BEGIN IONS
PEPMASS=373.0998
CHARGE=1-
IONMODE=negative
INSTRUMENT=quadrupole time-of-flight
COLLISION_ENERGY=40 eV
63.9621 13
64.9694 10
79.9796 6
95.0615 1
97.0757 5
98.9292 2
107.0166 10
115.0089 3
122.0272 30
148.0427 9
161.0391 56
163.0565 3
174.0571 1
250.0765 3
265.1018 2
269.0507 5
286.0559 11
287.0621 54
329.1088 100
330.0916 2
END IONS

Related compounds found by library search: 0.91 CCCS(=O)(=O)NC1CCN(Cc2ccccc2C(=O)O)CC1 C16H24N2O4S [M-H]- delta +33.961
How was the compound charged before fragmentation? [M-H]-
What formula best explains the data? C16H23ClN2O4S
What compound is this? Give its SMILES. CCCS(=O)(=O)NC1CCN(Cc2c(Cl)cccc2C(=O)O)CC1
